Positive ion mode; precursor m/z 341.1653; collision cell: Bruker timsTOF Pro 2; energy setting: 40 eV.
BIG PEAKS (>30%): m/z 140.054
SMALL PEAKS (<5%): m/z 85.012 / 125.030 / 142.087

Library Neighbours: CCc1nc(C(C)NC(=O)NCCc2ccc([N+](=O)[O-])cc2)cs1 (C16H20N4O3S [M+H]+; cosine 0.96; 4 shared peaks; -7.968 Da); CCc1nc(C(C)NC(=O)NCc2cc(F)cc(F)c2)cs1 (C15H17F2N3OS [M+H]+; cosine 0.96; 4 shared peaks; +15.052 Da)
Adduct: [M+H]+
Formula: C15H24N4O3S
Smiles: CCc1nc(C(C)NC(=O)NC2CCN(C(=O)OC)CC2)cs1
